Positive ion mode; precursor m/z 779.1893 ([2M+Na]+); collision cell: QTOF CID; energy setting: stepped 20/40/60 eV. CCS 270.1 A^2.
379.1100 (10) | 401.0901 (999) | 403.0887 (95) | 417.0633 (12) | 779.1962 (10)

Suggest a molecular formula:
C16H18N4O5S
